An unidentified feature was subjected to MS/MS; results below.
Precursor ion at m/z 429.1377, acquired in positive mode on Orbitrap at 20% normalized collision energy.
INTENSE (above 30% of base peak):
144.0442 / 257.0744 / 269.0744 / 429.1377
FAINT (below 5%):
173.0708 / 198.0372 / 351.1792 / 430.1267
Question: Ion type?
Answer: [M+H]+
Question: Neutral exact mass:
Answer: 428.1307
Question: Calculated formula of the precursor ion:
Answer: C24H21N4O2S+
Question: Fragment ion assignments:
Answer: 269.0744 C15H13N2OS+; 257.0744 C14H13N2OS+; 198.0372 C12H8NS+; 144.0442 C9H6NO+
Question: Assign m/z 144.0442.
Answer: C9H6NO+
Question: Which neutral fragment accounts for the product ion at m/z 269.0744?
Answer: C9H8N2O
Question: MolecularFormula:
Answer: C24H20N4O2S
Question: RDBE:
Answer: 17
Question: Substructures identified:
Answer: amide, lactam, benzene ring, pyridine, indole
Question: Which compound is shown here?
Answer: N-[(6-ETHYL-5-OXO-5,6-DIHYDROPYRIDO[2,3-B][1,5]BENZOTHIAZEPIN-9-YL)METHYL]-1H-INDOLE-4-CARBOXAMIDE
Question: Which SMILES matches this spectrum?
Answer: C(=O)(NCc1ccc2c(c1)Sc1ncccc1C(=O)N2CC)c1cccc2[nH]ccc12
